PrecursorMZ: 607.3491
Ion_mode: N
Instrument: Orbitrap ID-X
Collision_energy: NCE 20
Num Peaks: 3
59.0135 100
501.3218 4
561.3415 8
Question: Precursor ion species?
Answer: [M+HCOO]-
Question: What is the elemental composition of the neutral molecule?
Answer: C32H50O8
Question: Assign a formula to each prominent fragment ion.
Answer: 561.3415 C32H49O8-, 501.3218 C30H45O6-, 59.0135 C2H3O2-
Question: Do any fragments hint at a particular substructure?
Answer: 59.0135 = acetate or sugar cross-ring ion
Question: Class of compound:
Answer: Lipids and lipid-like molecules > Steroids and steroid derivatives > Cucurbitacins
Question: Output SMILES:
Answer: CC(=O)OC(C)(C)CCC(=O)C(C)(O)C1C(O)CC2(C)C3CC=C4C(CC(O)C(O)C4(C)C)C3(C)C(=O)CC12C
Question: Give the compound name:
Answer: Cucurbitacin IIa
Question: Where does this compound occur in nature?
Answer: Hemsleya pengxianensis, Hemsleya graciliflora, Hemsleya chinensis
